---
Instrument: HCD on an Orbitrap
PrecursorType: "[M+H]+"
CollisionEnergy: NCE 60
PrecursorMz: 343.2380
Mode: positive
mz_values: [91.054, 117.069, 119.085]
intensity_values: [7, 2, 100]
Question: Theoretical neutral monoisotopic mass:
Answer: 342.2307
Question: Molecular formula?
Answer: C21H30N2O2
Question: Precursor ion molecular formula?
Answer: C21H31N2O2+
Question: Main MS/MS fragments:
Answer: 119.085 C9H11+, 91.054 C7H7+
Question: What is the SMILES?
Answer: Cc1ccc(C)c(CN2C3CCC2CC2(C3)CN(C)C(=O)C(C)O2)c1
